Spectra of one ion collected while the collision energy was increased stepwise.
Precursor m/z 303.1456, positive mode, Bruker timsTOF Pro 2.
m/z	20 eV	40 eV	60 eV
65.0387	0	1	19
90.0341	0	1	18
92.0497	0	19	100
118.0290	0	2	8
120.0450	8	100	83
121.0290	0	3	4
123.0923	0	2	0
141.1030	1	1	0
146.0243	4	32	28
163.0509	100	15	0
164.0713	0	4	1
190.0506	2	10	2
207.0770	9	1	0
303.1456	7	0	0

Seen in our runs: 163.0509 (C8H7N2O2+) tops the low-energy scan, 92.0497 (C6H6N+) tops the high-energy scan.
Question: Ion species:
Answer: [M+H]+
Question: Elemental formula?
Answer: C15H18N4O3
Question: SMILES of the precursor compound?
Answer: Cc1cc(C)n(CCOC(=O)c2ccc(NC(N)=O)cc2)n1
